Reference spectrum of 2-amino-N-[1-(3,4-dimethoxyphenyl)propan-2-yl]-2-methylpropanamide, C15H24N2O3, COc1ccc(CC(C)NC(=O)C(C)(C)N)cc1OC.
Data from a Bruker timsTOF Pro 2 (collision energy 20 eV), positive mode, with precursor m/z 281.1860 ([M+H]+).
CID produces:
    179.1073,100 C11H15O2+
    196.1334,39 C11H18NO2+
    281.1862,21 C15H25N2O3+
    236.1649,15 C14H22NO2+
    264.1597,9 C15H22NO3+
    219.1382,4 C14H19O2+
    151.0755,4 C9H11O2+
    194.1179,3 C11H16NO2+
Collision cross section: 164.2
